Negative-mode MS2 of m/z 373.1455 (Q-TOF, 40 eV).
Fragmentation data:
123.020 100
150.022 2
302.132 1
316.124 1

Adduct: [M-H]-
Neutral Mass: 374.1525
Candidate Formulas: C17H22N6O2S (+0.8 ppm), C12H25F3N6S2 (-1.7 ppm), C11H28Cl2N8S (-1.9 ppm), C13H22N6O7 (-5.9 ppm), C16H29ClF2O3S (+9.0 ppm); 103 CHNOPSFCl formulas within 10 ppm
Formula: C17H22N6O2S
Fragments: 123.020 C5H3N2O2-
Rdbe: 10
Smiles: NC(=O)Cn1cc(C(=O)N(Cc2ccsc2)C2CC23CCNCC3)nn1
